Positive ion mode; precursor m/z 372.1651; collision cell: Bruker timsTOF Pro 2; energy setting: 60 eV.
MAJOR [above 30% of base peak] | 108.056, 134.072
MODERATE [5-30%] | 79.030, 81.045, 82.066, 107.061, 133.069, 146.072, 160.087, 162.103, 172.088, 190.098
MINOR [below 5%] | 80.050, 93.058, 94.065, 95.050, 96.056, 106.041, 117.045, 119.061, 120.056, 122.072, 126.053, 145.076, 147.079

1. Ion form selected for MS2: [M+H]+
2. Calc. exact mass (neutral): 371.1569
3. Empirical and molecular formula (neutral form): C16H20F3N5O2
4. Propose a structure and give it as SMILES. O=C1CN(C(=O)C2CCN(c3cnccn3)CC2)CN1CCC(F)(F)F
